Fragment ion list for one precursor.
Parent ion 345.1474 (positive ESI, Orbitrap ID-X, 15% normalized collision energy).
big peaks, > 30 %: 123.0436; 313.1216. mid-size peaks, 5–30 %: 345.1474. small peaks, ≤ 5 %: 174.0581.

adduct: [M+H]+
formula: C15H24N2O5S
smiles: C1(CNC(=O)c2cc(C)oc2C)(OC)CCN(S(C)(=O)=O)CC1
